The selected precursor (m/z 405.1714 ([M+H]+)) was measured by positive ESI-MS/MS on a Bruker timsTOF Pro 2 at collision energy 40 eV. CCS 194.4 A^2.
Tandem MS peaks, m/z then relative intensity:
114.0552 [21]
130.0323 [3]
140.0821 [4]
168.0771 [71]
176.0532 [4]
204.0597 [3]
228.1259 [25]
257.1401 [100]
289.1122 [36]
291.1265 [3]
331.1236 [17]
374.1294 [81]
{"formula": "C18H24N6O3S", "smiles": "CCc1ccccc1-n1c(SCC(=O)NC(=O)NC)nnc1N1CCOCC1"}
